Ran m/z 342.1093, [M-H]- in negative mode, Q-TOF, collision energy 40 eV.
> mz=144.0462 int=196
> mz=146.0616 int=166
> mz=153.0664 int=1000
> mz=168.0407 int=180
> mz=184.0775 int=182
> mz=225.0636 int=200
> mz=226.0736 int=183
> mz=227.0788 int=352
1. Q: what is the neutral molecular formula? C17H17N3O5
2. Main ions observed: 168.0407 C6H6N3O3-, 153.0664 C7H9N2O2-, 146.0616 C9H8NO-, 144.0462 C9H6NO-
3. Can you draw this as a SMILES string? O=c1ccc(C(=O)NC(C(=O)O)c2ccc3c(c2)CCO3)nn1CC
